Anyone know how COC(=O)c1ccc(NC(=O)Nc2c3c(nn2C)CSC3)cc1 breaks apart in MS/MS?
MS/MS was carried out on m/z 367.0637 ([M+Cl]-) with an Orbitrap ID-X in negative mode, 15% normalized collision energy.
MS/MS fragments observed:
over 30%: 331.0860 [C15H15N4O3S-] / 150.0554 [C8H8NO2-]. 5 to 30%: 154.0437 [C6H8N3S-]. up to 5%: 367.0630.
